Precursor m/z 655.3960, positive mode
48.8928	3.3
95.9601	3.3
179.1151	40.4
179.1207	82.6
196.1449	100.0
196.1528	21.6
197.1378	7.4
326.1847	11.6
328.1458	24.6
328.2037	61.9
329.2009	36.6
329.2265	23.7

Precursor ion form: [2M+H]+
From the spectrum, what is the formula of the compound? C19H25N3O2
What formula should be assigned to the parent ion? C38H51N6O4+
Annotated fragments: 328.2037 C19H26N3O2+; 326.1847 C19H24N3O2+; 196.1449 C10H18N3O+
Elucidated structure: CCC(CC)n1nc(C(=O)NC2COc3ccc(C)cc32)cc1C
Instrument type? Bruker timsTOF Pro 2
Collision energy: stepped 20/40/60 eV
Collision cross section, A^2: 252.9
